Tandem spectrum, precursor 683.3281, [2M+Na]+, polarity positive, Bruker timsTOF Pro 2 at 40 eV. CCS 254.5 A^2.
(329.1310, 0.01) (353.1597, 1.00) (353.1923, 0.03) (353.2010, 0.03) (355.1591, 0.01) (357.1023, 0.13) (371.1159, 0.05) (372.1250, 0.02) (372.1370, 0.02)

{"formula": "C17H22N4O3", "precursor_ion": "C34H44N8NaO6+", "rdbe": "9"}
